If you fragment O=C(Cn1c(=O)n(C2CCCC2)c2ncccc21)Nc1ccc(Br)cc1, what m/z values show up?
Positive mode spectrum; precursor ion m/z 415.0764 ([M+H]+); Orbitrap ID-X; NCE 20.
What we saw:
strong (>30%): 176.045 [C8H6N3O2+] 347.014 [C14H12BrN4O2+] 415.077 [C19H20BrN4O2+]
medium (5-30%): 148.051 [C7H6N3O+] 216.113 [C12H14N3O+] 244.108 [C13H14N3O2+]
